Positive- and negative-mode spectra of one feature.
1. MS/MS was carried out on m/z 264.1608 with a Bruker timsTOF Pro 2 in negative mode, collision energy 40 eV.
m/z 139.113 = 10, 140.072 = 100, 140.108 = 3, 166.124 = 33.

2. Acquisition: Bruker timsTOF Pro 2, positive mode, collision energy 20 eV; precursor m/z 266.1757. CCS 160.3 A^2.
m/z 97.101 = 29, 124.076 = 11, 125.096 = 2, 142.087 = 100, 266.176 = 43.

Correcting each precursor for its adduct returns 265.1681 from 264.1608 as [M-H]-, 265.1684 from 266.1757 as [M+H]+.
- What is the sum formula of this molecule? C15H23NO3
- Fragment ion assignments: from the [M-H]- precursor, 166.124 C10H16NO-; 140.108 C8H14NO-; 140.072 C7H10NO2-
- Proposed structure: O=C(O)C1CC2CCC1N2C(=O)C1CCCCCC1
